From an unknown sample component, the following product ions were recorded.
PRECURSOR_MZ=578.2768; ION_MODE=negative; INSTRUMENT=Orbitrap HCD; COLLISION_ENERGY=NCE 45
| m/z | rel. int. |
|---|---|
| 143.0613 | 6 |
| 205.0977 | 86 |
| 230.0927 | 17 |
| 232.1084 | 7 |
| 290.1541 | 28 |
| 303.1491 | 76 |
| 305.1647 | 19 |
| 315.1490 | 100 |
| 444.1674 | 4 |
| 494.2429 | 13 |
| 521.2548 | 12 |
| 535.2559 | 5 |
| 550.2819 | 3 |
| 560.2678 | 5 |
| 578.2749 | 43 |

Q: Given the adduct [M-H]-, what is the neutral mass? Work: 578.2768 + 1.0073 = 579.2841 Da.
For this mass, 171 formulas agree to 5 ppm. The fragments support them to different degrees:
C30H41F3N3O3P +0.5 ppm, 100%
C29H38ClN9O2 +0.7 ppm, 100%
C34H37N5O4 -0.8 ppm, 100%
C28H38N9O3P +1.0 ppm, 100%
Equal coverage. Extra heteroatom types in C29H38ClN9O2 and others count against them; C34H37N5O4 stands (-0.8 ppm, RDBE 19).
Formulas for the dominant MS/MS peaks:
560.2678 C34H34N5O3-, loss of water (H2O)
521.2548 C32H33N4O3-, loss of C2H3NO
444.1674 C24H22N5O4-, loss of C10H14
230.0927 C12H12N3O2-, loss of C22H24N2O2
205.0977 C11H13N2O2-, loss of C23H23N3O2
143.0613 C9H7N2-, loss of C25H29N3O4
Class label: Benzene and substituted derivatives / Anilides
Confirmed: Cc1c(NC(=O)c2ccc(C(C)(C)C)cc2)cccc1-c1cn(C)c(=O)c(Nc2ccc(C(=O)N3CCOCC3)cc2)n1 (C34H37N5O4).
